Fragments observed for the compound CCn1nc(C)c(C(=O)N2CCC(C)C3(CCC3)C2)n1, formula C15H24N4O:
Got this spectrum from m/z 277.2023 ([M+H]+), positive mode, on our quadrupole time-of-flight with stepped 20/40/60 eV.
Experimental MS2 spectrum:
```text
138.0673: 1.000
277.2027: 0.579
110.0357: 0.298
167.0939: 0.124
81.0706: 0.044
155.0936: 0.029
```
Collision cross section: 165.6
